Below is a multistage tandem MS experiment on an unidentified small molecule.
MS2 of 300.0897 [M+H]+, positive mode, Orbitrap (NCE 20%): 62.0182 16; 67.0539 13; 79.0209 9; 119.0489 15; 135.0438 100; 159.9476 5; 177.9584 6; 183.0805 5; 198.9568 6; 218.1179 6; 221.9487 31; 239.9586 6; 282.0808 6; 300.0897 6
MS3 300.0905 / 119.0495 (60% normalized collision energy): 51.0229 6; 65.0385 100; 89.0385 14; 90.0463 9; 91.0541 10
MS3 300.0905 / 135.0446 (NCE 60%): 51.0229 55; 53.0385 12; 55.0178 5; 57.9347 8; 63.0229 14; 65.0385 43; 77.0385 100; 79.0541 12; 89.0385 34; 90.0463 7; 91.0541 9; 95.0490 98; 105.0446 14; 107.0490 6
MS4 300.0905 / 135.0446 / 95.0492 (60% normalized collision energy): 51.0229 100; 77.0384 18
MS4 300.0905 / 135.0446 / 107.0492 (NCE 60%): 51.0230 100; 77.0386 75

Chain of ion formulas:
C13H18NO5S+, minus C5H11NO4S gives C8H7O+
C13H18NO5S+, minus C5H11NO3S gives C8H7O2+, minus C2O gives C6H7O+
C13H18NO5S+, minus C5H11NO3S gives C8H7O2+, minus CO gives C7H7O+
Q: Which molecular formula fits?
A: C13H17NO5S
Q: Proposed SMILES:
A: O=C(O)c1cccc(CNS(=O)(=O)CC2CCCO2)c1
